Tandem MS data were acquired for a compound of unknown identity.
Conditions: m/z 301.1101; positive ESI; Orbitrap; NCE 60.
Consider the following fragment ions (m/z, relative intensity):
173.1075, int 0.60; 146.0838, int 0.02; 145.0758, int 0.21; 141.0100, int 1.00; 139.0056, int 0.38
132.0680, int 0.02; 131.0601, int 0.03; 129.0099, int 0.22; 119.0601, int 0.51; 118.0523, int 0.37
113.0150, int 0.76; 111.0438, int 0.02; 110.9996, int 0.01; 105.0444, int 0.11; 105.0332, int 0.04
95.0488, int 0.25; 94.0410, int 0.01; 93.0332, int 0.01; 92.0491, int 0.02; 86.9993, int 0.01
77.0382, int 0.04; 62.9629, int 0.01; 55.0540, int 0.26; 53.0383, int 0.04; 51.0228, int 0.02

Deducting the [M+H]+ adduct from the precursor gives 301.1101 - 1.0073 = 300.1028 Da.
Taking C17H17ClN2O from the 19 candidates at 5 ppm (-0.4 ppm error, RDBE 10).
Interpretation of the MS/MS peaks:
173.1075 C11H13N2+, loss of C6H5ClO
141.0100 C7H6ClO+, loss of C10H12N2
119.0601 C7H7N2+, loss of C10H11ClO
118.0523 C7H6N2+, loss of C10H12ClO
113.0150 C6H6Cl+, loss of C11H12N2O
95.0488 C6H7O+, loss of C11H11ClN2
55.0540 C4H7+, loss of C13H11ClN2O
Substructures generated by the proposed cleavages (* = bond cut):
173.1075 *CCCCn1cnc2ccccc21
141.0100 *COc1ccc(Cl)cc1
119.0601 *n1cnc2ccccc21
118.0523 *n1cnc2ccccc21
Annotation: c1cc(Cl)ccc1OCCCCn1cnc2ccccc21, C17H17ClN2O
